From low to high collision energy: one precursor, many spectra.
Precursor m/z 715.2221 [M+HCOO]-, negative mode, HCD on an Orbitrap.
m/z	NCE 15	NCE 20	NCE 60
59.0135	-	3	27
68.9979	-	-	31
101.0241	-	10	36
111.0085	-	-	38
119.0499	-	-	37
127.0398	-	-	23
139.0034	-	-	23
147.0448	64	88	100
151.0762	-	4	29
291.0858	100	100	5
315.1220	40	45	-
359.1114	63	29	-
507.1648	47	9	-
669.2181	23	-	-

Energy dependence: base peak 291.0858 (C15H15O6-) at low CE -> 147.0448 (C9H7O2-) at high CE.
Formula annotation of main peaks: 669.2181 C34H37O14-; 507.1648 C28H27O9-; 359.1114 C19H19O7-; 315.1220 C18H19O5-; 291.0858 C15H15O6-; 151.0762 C9H11O2-; 147.0448 C9H7O2-; 139.0034 C6H3O4-. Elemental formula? C34H38O14. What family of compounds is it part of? Terpene glycosides. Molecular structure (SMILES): COC(=O)C1=COC(OC2OC(CO)C(O)C(O)C2O)C(=CCOC(=O)C=Cc2ccccc2)C1CC(=O)OCCc1ccc(O)cc1.
